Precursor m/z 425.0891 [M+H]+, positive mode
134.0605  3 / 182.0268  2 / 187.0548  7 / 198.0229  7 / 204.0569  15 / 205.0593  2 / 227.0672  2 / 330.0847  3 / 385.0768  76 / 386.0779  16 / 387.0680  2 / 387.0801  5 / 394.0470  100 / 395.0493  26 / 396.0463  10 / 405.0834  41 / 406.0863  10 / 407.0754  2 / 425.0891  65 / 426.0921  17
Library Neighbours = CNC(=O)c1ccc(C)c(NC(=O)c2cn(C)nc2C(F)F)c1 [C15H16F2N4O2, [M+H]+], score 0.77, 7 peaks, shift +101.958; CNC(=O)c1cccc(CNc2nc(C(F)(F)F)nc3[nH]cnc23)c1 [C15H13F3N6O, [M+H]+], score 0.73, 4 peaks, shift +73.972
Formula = C18H15F3N4O3S
Smiles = CNC(=O)c1ccc(S(=O)(=O)Nc2cnn(-c3ccccc3)c2C(F)(F)F)cc1
Instrument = Bruker timsTOF Pro 2
Collision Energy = 20 eV
Ccs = 193.3
